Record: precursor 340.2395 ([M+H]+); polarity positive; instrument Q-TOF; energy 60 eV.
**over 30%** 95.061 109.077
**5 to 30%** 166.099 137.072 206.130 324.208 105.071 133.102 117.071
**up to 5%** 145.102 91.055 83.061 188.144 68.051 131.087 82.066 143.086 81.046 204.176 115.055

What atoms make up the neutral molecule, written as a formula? C21H29N3O. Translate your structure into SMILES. CC(C)c1ccc(CC2CCN(C(=O)CCc3cncn3C)C2)cc1. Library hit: 3-(1-methyl-1H-imidazol-5-yl)-1-(3-{[4-(propan-2-yl)phenyl]methyl}pyrrolidin-1-yl)propan-1-one.
